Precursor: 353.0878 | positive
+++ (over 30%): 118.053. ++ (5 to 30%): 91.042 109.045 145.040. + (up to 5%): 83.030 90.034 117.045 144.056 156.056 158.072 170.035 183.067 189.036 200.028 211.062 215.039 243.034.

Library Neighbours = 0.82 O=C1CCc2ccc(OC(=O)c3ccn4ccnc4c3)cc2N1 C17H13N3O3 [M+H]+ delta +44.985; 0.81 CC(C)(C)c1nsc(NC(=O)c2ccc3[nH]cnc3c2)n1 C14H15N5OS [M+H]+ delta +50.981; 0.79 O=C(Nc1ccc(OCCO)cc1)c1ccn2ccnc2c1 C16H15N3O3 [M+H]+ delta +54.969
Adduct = [M+H]+
Neutral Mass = 352.0794
Formula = C18H13FN4OS
Fragments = 243.034 C11H7N4OS+; 145.040 C8H5N2O+; 109.045 C7H6F+
Smiles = O=C(N=c1sccn1Cc1ccccc1F)c1c[nH]c2ncccc12
Instrument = Bruker timsTOF Pro 2
Collision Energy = 60 eV
Ccs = 184.9
